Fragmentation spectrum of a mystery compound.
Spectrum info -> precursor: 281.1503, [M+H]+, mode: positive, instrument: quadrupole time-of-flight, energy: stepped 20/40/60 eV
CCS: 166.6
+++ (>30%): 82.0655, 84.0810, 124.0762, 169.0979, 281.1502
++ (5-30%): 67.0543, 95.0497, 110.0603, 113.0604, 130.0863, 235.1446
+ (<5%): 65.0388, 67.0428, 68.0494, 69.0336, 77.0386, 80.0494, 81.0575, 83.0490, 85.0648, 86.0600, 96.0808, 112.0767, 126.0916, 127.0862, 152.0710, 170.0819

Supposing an [M+H]+ ion, M works out to 281.1503 - 1.0073 = 280.1430 Da.
10 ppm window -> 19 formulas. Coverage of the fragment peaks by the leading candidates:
C14H20N2O4 +2.6 ppm, 94%
C8H21N6O3P +6.2 ppm, 89%
C12H17FN6O -6.3 ppm, 62%
Most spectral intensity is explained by C14H20N2O4; it sits at +2.6 ppm with RDBE 6.
Formulas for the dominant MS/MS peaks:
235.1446 C13H19N2O2+, loss of formic acid (or H2O + CO) (CH2O2)
169.0979 C8H13N2O2+, loss of C6H8O2
124.0762 C7H10NO+, loss of C7H11NO3
84.0810 C5H10N+, loss of C9H11NO4
82.0655 C5H8N+, loss of C9H13NO4
Assign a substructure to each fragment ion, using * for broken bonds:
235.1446 *C(C)(NC(=O)C(C)c1c(C)noc1C)C1CC1
169.0979 *NC(=O)C(C)c1c(C)noc1C
124.0762 *C(C)c1c(C)noc1C
84.0810 *NC(*)(C)C1CC1
Identified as 2-cyclopropyl-2-[2-(3,5-dimethyl-1,2-oxazol-4-yl)propanamido]propanoic acid (C14H20N2O4); SMILES: Cc1noc(C)c1C(C)C(=O)NC(C)(C(=O)O)C1CC1
